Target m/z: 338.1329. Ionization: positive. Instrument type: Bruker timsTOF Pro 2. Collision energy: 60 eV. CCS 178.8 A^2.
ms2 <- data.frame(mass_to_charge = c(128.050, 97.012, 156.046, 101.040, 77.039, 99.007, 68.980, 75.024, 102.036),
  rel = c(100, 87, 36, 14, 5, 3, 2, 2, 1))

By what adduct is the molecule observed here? [M+H]+. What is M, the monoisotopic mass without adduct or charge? 337.1249. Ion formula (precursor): C19H20N3OS+. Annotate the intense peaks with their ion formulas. 156.046 C10H6NO+; 128.050 C9H6N+; 97.012 C5H5S+; 77.039 C6H5+. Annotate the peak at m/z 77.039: C6H5+. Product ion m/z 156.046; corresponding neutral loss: C9H14N2S. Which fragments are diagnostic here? 77.039 = phenyl. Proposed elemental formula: C19H19N3OS. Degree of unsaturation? 12. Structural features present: amide; tertiary amine; benzene ring; pyridine; piperazine; thiophene. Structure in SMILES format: O=C(c1cccc2cccnc12)N1CCN(Cc2cccs2)CC1. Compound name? 8-{4-[(thiophen-2-yl)methyl]piperazine-1-carbonyl}quinoline.
